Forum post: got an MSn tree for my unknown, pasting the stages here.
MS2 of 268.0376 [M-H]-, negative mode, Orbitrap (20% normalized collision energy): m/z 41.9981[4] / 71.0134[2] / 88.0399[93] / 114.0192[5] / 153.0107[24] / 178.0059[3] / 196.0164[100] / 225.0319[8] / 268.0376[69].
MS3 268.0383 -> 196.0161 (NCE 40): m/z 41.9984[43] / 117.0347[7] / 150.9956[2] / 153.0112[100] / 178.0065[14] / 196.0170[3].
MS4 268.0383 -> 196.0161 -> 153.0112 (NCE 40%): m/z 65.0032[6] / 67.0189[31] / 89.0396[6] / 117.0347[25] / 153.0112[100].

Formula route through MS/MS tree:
C12H11ClNO4- -(C3H4O2)-> C9H7ClNO2- -(CHNO)-> C8H6ClO-
Top-ranked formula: C12H12ClNO4. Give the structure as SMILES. C(CNC(=O)C1Cc2cc(Cl)ccc2O1)C(=O)O. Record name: 3-[(5-chloro-2,3-dihydro-1-benzofuran-2-yl)formamido]propanoic acid.
